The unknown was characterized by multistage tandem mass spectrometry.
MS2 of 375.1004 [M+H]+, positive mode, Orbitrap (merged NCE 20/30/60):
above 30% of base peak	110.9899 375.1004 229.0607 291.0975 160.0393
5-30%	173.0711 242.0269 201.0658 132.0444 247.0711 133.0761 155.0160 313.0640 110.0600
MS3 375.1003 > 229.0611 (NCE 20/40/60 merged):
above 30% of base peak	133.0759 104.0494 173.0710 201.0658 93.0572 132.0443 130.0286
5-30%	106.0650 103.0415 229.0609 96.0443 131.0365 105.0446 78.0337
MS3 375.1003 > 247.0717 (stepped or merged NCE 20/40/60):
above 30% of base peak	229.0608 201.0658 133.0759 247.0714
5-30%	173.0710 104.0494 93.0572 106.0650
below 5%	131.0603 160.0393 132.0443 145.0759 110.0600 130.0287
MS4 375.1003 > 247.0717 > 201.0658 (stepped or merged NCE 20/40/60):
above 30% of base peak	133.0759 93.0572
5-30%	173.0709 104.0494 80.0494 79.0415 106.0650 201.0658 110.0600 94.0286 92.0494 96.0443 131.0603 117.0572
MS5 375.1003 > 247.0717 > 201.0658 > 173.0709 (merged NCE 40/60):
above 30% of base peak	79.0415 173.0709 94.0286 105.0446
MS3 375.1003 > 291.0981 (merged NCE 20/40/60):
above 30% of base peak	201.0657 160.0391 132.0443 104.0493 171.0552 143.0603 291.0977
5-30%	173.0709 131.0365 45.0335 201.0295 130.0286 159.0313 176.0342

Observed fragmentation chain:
C18H19N2O5S+ -(C6H10O2S)-> C12H9N2O3+
C18H19N2O5S+ -(C6H8OS)-> C12H11N2O4+ -(CH2O2)-> C11H9N2O2+ -(CO)-> C10H9N2O+
C18H19N2O5S+ -(C4H4S)-> C14H15N2O5+
FORMULA	C18H18N2O5S
SMILES	O=C(C1=C(O)C(=O)N(CCOCCO)C1c1ccccn1)c1cccs1
